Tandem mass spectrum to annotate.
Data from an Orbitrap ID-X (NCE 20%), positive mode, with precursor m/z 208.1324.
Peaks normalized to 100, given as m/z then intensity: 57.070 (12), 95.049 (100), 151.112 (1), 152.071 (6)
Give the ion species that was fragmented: [M+H]+
exact_mass_neutral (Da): 207.1259
What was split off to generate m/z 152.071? C4H8
Which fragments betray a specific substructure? 57.070 = butyl cation
Formula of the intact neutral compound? C12H17NO2
Which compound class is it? Benzene and substituted derivatives / Phenyl methylcarbamates
Structure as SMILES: CCC(C)c1ccccc1OC(=O)NC
Chemical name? Fenobucarb
